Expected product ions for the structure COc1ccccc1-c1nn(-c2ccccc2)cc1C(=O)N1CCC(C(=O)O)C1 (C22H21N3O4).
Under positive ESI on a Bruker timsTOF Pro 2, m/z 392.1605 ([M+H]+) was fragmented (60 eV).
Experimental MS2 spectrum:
strong (>30%): 262.0740 261.0667
medium (5-30%): 206.0713 234.0767 205.0739 236.0592 130.0660 217.0771 277.0976 233.0730
weak (<5%): 146.0607 245.0708 104.0502 77.0391 190.0672
